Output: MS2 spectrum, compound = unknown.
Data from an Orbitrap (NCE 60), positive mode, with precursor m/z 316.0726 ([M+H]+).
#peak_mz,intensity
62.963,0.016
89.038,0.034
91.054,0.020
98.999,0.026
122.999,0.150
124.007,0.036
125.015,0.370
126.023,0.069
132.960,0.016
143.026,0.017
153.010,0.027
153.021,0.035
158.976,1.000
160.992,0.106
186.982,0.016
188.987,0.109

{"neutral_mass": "315.0654", "formula": "C12H15Cl2N5O", "rdbe": "7", "groups": "methoxy, benzene ring, aryl chloride", "smiles": "CCCn1nnc(NCc2cc(Cl)cc(Cl)c2OC)n1"}
